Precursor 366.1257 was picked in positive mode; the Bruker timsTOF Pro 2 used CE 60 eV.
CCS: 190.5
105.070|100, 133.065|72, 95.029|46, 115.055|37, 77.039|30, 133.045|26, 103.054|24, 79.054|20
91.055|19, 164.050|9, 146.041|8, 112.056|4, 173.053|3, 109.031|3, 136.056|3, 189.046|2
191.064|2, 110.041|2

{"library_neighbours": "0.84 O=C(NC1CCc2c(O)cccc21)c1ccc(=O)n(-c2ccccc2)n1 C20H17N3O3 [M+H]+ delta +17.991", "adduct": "[M+H]+", "candidate_formulas": "C15H19F4N3OS (-0.2 ppm), C20H16FN3O3 (+2.3 ppm), C9H22ClF2N7O2S (-7.7 ppm); 106 CHNOPSFCl formulas within 10 ppm", "formula": "C20H16FN3O3", "precursor_ion": "C20H17FN3O3+", "diagnostic_ions": "91.055 = benzyl/tropylium, 77.039 = phenyl", "smiles": "O=C(NC1c2ccccc2CC1O)c1ccc(=O)n(-c2ccc(F)cc2)n1"}
